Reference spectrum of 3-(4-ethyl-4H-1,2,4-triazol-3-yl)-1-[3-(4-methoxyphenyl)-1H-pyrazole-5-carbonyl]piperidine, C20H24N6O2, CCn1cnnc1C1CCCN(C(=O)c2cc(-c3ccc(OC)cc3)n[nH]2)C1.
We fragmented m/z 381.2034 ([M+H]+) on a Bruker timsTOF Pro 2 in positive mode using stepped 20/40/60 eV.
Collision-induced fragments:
above 30% of base peak	146.060 152.119 [C8H14N3+] 181.145 [C9H17N4+] 201.066 [C11H9N2O2+] 381.204 [C20H25N6O2+]
5-30%	124.087 [C6H10N3+] 136.087 [C7H10N3+] 164.118 [C9H14N3+] 173.071 [C10H9N2O+]
below 5%	91.054 [C7H7+] 112.087 [C5H10N3+]
CCS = 199.4
